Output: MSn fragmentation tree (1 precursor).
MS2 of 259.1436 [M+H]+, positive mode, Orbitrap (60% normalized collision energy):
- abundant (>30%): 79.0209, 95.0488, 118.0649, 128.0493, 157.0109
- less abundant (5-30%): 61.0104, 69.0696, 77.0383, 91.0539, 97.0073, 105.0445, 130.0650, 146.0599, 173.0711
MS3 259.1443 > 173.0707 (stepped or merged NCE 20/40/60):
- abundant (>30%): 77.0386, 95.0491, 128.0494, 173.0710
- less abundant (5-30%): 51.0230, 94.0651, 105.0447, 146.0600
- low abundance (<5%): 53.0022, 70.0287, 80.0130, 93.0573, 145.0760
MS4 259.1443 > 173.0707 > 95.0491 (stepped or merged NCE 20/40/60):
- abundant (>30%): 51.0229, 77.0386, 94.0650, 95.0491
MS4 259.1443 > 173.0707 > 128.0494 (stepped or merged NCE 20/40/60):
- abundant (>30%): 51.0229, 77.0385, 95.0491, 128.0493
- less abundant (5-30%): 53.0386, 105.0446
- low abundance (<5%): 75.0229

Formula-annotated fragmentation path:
C15H19N2O2+ -(C5H10O)-> C10H9N2O+ -(C4H2N2)-> C6H7O+
C15H19N2O2+ -(C5H10O)-> C10H9N2O+ -(CH3NO)-> C9H6N+
Question: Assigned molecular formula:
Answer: C15H18N2O2
Question: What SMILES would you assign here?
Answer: C=C(C)CCNC(=O)C1CC(c2ccccc2)=NO1
